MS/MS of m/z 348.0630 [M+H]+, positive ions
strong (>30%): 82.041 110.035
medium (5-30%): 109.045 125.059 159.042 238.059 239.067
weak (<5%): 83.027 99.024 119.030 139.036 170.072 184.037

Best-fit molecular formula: C13H12F3N3O3S
2D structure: COc1cnc(NS(=O)(=O)c2ccc(C(F)(F)F)cc2C)nc1
What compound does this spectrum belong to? N-(5-methoxypyrimidin-2-yl)-2-methyl-4-(trifluoromethyl)benzene-1-sulfonamide
Which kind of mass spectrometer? Bruker timsTOF Pro 2
CE: 60 eV
CCS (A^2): 174.2
